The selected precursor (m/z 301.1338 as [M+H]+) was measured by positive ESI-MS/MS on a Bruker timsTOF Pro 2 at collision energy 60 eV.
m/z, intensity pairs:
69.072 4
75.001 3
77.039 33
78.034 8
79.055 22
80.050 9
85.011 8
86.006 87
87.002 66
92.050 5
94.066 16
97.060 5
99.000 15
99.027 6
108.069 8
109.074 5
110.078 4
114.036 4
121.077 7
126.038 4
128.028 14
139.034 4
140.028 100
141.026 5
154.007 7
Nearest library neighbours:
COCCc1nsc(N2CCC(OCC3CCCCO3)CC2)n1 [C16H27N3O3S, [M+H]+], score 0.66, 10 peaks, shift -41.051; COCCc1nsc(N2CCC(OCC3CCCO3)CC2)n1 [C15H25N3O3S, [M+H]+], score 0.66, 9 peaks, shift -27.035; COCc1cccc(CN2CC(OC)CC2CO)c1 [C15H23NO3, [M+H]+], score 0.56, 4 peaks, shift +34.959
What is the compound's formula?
C12H20N4O3S
Which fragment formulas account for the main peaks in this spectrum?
140.028 C5H6N3S+; 94.066 C6H8N+; 87.002 C2H3N2S+; 79.055 C6H7+; 77.039 C6H5+
Sum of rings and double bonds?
5
Translate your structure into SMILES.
COC(C)c1nsc(NCC2(C(N)=O)CCOCC2)n1
